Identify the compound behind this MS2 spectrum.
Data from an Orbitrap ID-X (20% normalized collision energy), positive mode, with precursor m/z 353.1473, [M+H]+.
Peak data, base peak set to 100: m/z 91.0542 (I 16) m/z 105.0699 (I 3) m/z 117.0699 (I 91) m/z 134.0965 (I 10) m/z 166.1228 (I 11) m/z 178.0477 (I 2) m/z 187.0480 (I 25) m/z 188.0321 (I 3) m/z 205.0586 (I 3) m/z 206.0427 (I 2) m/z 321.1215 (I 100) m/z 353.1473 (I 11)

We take [M+H]+, so the intact neutral weighs 353.1473 - 1.0073 = 352.1400 Da.
Candidate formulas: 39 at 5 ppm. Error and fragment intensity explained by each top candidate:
C18H19F3N2O2 +0.5 ppm, 100%
C16H16N8O2 +1.1 ppm, 100%
C13H17FN8O3 -2.1 ppm, 100%
C16H24N4OS2 +2.5 ppm, 100%
C15H20F4N2O3 -2.8 ppm, 100%
Coverage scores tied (C18H19F3N2O2, C16H16N8O2); formula set to C18H19F3N2O2 (+0.5 ppm, RDBE 9).
Major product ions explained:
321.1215 C17H16F3N2O+, loss of methanol (CH4O)
188.0321 C8H5F3NO+, loss of C10H15NO
187.0480 C8H6F3N2+, loss of C10H14O2
166.1228 C10H16NO+, loss of C8H4F3NO
134.0965 C9H12N+, loss of C9H8F3NO2
117.0699 C9H9+, loss of C9H11F3N2O2
105.0699 C8H9+, loss of C10H11F3N2O2
91.0542 C7H7+, loss of C11H13F3N2O2; benzyl/tropylium
Give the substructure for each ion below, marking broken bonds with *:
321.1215 *CC(Cc1ccccc1)NC(=O)Cc1cccc(C(F)(F)F)n1
188.0321 *C(=O)Cc1cccc(C(F)(F)F)n1
166.1228 *NC(COC)Cc1ccccc1
134.0965 *CC(Cc1ccccc1)N*
Structure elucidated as COCC(Cc1ccccc1)NC(=O)Cc1cccc(C(F)(F)F)n1; its formula is C18H19F3N2O2.
